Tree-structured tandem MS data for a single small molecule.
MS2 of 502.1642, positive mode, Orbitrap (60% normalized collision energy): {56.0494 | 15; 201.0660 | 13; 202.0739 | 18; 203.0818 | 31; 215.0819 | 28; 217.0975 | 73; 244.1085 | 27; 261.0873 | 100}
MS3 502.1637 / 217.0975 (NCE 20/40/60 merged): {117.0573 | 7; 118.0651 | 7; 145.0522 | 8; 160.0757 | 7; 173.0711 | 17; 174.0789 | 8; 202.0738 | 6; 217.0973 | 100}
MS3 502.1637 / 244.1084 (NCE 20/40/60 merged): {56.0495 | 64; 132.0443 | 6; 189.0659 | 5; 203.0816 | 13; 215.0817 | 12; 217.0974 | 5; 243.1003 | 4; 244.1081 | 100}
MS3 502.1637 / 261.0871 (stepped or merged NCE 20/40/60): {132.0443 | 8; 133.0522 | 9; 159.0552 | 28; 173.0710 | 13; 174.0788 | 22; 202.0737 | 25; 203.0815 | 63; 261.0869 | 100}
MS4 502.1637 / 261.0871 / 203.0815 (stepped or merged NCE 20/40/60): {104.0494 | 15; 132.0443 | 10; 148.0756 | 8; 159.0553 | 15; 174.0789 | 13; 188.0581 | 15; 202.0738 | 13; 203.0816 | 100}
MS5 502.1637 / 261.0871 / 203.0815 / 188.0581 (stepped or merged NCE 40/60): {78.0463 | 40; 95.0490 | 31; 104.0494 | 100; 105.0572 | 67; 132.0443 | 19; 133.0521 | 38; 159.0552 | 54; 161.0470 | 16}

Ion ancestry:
C24H28N3O7S+, minus C12H15NO5S gives C12H13N2O2+
C24H28N3O7S+, minus C11H14O5S gives C13H14N3O2+
C24H28N3O7S+, minus C11H15NO3S gives C13H13N2O4+, minus C2H2O2 gives C11H11N2O2+, minus CH3 gives C10H8N2O2+
- which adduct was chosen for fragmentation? [M+H]+
- Deduce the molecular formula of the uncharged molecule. C24H27N3O7S
- Identify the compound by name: Asapiprant
- Write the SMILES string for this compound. c1cc(OC(C)C)ccc1S(=O)(=O)N1CCN(c2ccc(-c3ncco3)c(OCC(=O)O)c2)CC1
